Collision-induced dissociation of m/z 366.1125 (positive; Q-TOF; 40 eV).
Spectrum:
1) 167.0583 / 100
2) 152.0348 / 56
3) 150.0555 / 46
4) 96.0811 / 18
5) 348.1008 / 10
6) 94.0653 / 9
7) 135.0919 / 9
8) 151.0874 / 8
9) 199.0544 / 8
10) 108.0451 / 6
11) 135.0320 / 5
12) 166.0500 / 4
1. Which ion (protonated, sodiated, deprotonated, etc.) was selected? [M+H]+
2. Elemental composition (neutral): C16H19N3O5S
3. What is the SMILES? COc1ccc(NS(=O)(=O)c2cn3c(n2)CCCC3C)cc1C(=O)O
